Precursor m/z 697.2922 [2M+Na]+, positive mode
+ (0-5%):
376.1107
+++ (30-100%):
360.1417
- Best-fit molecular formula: C16H18F3N5
- What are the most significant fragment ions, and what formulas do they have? 360.1417 C16H18F3N5Na+
- Instrument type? Bruker timsTOF Pro 2
- CE: 20/40/60 eV combined
- CCS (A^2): 245.2
